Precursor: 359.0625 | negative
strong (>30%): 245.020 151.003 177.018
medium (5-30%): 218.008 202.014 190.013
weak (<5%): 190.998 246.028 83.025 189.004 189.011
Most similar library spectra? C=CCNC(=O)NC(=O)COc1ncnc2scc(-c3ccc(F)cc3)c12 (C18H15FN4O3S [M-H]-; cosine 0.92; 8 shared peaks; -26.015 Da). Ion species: [M-H]-. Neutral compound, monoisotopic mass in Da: 360.0692. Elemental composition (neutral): C16H13FN4O3S. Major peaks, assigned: 245.020 C12H6FN2OS-. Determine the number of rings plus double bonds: 12. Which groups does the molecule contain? amide; imide; urea; benzene ring; thiophene; pyrimidine; aryl fluoride. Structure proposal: CNC(=O)NC(=O)COc1ncnc2scc(-c3ccc(F)cc3)c12. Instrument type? Bruker timsTOF Pro 2. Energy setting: 60 eV. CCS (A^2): 187.9.
